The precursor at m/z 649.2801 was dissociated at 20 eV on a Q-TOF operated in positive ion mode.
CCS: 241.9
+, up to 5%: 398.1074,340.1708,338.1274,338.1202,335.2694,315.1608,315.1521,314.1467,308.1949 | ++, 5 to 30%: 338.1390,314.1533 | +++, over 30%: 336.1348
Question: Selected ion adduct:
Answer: [2M+Na]+
Question: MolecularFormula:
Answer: C14H23N3O3S
Question: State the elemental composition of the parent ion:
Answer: C28H46N6NaO6S2+
